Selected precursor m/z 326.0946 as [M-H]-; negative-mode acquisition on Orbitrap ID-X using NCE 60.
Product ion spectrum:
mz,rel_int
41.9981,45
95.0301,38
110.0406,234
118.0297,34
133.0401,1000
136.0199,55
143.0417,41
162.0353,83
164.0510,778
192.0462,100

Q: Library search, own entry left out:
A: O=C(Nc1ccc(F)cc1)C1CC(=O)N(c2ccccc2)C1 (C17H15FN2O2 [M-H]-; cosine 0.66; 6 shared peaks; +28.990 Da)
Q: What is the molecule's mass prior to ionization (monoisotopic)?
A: 327.1019
Q: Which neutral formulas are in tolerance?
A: C17H14FN3O3 (-0.1 ppm), C13H13N9S (+1.3 ppm), C10H11F2N9O2 (+4.6 ppm), C9H21N5O4S2 (-5.0 ppm); 30 CHNOPSFCl formulas within 5 ppm
Q: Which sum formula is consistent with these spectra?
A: C17H14FN3O3
Q: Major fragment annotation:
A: 192.0462 C10H7FNO2-; 136.0199 C7H3FNO-; 133.0401 C7H5N2O-; 110.0406 C6H5FN-; 41.9981 CNO-
Q: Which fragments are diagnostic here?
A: 41.9981 = cyanate
Q: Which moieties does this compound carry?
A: amide, benzene ring, aryl fluoride
Q: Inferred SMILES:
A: O=C(CCC(=O)Nc1noc2ccccc12)Nc1ccc(F)cc1
